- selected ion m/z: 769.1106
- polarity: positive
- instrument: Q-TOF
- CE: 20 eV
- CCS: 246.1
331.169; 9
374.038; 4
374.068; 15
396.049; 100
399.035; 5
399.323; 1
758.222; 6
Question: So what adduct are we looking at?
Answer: [2M+Na]+
Question: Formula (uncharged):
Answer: C16H14F3NO4S
Question: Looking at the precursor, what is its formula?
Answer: C32H28F6N2NaO8S2+
Question: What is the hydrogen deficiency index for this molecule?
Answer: 9
